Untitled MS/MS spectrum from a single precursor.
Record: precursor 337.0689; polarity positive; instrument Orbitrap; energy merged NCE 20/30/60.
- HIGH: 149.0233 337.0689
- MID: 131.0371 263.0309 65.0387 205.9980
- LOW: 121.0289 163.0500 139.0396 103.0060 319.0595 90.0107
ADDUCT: [M+H]+
FORMULA: C14H13ClN4O4
SMILES: c12ccc(C(=O)NNC(=O)c3c(Cl)c(C)nn3C)cc1OCO2
NAME: N'-(1,3-benzodioxol-5-ylcarbonyl)-4-chloro-1,3-dimethyl-1H-pyrazole-5-carbohydrazide
